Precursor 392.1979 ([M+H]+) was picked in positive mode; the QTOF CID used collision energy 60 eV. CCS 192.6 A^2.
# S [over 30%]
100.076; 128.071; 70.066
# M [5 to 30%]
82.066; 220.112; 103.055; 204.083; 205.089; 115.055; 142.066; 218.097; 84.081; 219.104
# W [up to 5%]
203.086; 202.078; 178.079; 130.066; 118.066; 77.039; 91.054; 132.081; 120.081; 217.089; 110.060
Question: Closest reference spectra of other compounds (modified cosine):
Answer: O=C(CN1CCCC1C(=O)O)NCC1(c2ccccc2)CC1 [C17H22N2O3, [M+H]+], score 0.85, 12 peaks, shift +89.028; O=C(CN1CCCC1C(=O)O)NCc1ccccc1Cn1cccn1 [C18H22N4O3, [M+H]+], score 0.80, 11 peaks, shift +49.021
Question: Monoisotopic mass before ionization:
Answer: 391.1896
Question: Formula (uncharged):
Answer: C23H25N3O3
Question: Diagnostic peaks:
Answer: 70.066 = pyrrolinium (proline/pyrrolidine immonium)
Question: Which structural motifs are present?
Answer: carboxylic acid; amide; tertiary amine; benzene ring; indole; pyrrolidine
Question: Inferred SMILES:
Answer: C(NC(=O)CN1CCCC1C(=O)O)C(c1ccccc1)c1c[nH]c2ccccc12
